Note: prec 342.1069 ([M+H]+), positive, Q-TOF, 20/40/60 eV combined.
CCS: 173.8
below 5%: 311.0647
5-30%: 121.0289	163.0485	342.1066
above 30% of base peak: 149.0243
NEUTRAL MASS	341.0987
FORMULA	C15H14F3N3O3
GROUPS	amide; benzene ring; imidazole; trifluoromethyl
SMILES	CN(Cc1nccn1CC(F)(F)F)C(=O)c1ccc2c(c1)OCO2
